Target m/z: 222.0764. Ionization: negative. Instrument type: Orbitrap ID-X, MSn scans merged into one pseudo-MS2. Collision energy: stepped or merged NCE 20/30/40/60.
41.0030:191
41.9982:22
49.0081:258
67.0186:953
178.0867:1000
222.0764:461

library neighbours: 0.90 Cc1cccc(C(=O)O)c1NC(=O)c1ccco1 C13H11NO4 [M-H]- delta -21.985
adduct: [M-H]-
candidate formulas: C6H14ClN5O2 (+0.3 ppm), C9H15F2NOS (-2.5 ppm), C12H14FNS (+2.6 ppm), C11H13NO4 (-3.5 ppm)
formula: C11H13NO4
name: 1-(furan-2-carbonyl)piperidine-3-carboxylic Acid
smiles: O=C(O)C1CCCN(C(=O)c2ccco2)C1
